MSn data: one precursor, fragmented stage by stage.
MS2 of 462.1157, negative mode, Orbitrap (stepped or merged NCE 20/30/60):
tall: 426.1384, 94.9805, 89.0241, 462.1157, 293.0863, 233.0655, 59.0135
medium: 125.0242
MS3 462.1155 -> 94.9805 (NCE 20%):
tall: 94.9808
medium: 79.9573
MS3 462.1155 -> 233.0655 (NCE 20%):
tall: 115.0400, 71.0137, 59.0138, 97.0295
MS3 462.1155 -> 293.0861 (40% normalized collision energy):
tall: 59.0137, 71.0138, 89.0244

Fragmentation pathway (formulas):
C19H25ClNO10- -(C10H12ClNO3)-> C9H13O7-
C19H25ClNO10- -(C8H8ClNO)-> C11H17O9-
{"adduct": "[M+Cl]-", "formula": "C19H25NO10", "smiles": "OCC1(O)COC(OCC2OC(Oc3c[nH]c4ccccc34)C(O)C(O)C2O)C1O"}
